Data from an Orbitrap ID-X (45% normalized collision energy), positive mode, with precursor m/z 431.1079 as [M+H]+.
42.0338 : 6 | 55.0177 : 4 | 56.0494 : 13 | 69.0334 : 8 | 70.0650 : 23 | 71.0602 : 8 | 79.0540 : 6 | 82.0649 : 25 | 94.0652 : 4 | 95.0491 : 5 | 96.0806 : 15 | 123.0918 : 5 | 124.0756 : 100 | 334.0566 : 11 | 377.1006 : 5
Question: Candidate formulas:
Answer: C21H17ClF2N4O2 (-0.4 ppm), C12H19F5N2O9 (-1.0 ppm), C9H19F5N8O2S2 (+3.2 ppm), C13H14F3N10O2P (+3.6 ppm); 146 CHNOPSFCl formulas within 5 ppm
Question: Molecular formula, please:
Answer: C21H17ClF2N4O2
Question: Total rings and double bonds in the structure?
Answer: 14
Question: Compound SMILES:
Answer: C=CC(=O)N1CCN(c2ncnc3c(F)c(-c4c(O)cccc4F)c(Cl)cc23)CC1
